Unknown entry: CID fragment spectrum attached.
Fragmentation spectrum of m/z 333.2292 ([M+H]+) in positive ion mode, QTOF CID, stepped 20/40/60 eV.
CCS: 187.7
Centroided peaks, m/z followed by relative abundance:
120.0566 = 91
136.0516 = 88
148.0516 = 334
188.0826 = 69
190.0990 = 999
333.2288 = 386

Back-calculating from [M+H]+, 333.2292 - 1.0073 yields a neutral mass of 332.2219 Da.
For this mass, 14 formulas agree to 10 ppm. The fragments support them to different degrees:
C15H29FN4O3 -1.3 ppm, 100%
C18H28N4O2 +2.1 ppm, 100%
C16H33N2O3P -2.9 ppm, 100%
C17H33ClN2O2 -3.4 ppm, 100%
C13H29ClN8 +4.7 ppm, 100%
In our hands C18H28N4O2 and C13H29ClN8 covered the product ions equally; we went with C18H28N4O2 (+2.1 ppm, RDBE 7).
Can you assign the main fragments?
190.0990 C10H12N3O+, loss of C8H17NO
188.0826 C10H10N3O+, loss of C8H19NO
148.0516 C7H6N3O+, loss of C11H23NO
136.0516 C6H6N3O+, loss of C12H23NO
120.0566 C6H6N3+, loss of C12H23NO2
These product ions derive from CC(C)(C)C1CN(C(=O)Nc2cccnc2N2CCCC2)CCO1, molecular formula C18H28N4O2.
Without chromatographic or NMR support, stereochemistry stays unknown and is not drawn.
